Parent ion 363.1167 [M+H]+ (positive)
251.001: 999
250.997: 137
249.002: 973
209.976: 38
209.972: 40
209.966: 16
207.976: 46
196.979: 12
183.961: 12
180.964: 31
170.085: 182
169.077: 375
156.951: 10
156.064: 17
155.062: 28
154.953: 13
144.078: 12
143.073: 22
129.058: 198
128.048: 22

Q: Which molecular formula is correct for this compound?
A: C17H23BrN4
Q: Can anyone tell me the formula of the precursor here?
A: C17H24BrN4+
Q: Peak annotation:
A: 249.002 C11H10BrN2+; 170.085 C11H10N2+; 169.077 C11H9N2+
Q: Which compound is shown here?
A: N-{[1-(4-bromophenyl)-3-methyl-1H-pyrazol-4-yl]methyl}-N-methylpiperidin-4-amine
Q: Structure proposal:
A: Cc1nn(-c2ccc(Br)cc2)cc1CN(C)C1CCNCC1
Q: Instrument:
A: Bruker timsTOF Pro 2
Q: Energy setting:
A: 40 eV
Q: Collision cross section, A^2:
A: 186.5
